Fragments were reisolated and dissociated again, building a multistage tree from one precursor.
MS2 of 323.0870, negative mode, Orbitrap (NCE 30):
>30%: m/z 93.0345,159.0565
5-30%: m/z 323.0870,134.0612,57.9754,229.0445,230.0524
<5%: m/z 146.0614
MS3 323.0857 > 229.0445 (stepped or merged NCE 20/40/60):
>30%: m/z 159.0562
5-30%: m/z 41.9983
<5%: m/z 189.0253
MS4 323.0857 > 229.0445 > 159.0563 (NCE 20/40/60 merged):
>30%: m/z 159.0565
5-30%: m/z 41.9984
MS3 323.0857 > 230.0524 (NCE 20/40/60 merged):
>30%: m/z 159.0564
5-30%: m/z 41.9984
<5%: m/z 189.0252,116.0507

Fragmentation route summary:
C18H15N2O2S- -(C6H6O)-> C12H9N2OS-
C18H15N2O2S- -(C6H5O)-> C12H10N2OS-
- So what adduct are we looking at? [M-H]-
- What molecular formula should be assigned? C18H16N2O2S
- SMILES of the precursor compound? Cc1ccc(C(=O)Nc2nc(COc3ccccc3)cs2)cc1
